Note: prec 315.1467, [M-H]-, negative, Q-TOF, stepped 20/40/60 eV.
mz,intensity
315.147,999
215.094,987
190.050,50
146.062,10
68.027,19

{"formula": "C16H20N4O3", "precursor_ion": "C16H19N4O3-", "groups": "carboxylic acid, amide, benzene ring", "smiles": "Cc1cc(C)c(C(=O)O)cc1NC(=O)c1ncn(C(C)(C)C)n1", "name": "5-(1-tert-butyl-1H-1,2,4-triazole-3-amido)-2,4-dimethylbenzoic acid"}
